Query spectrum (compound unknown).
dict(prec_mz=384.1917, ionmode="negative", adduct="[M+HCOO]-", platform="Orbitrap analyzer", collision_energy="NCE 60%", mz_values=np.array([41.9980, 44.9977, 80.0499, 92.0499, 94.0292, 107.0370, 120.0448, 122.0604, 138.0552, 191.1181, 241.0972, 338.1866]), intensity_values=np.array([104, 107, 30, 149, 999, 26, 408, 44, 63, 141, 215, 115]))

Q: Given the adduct [M+HCOO]-, what is the neutral mass? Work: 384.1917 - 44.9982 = 339.1935 Da.
formula_candidates=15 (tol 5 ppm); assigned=C20H25N3O2; error=-3.5 ppm; rdbe=10
Given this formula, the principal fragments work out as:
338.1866 C20H24N3O2-, loss of formic acid from the adduct (CH2O2)
241.0972 C14H13N2O2-, loss of C7H13NO2
191.1181 C11H15N2O-, loss of C10H11NO3
120.0448 C7H6NO-, loss of C14H20N2O3
94.0292 C5H4NO-, loss of C16H22N2O3
92.0499 C6H6N-, loss of C15H20N2O4
41.9980 CNO-, loss of C20H26N2O3; cyanate
Structural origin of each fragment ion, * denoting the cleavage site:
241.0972 *n1cc(C(=O)Nc2ccc(CC)cc2)ccc1=O
191.1181 *c1ccc(=O)n(CCN2CCCC2)c1
94.0292 *c1ccc(=O)n(*)c1
92.0499 *Nc1ccc(*)cc1
Result: N-(4-ETHYLPHENYL)-6-OXO-1-[2-(PYRROLIDIN-1-YL)ETHYL]-1,6-DIHYDROPYRIDINE-3-CARBOXAMIDE | C20H25N3O2 | c1cc(CC)ccc1NC(=O)c1ccc(=O)n(CCN2CCCC2)c1
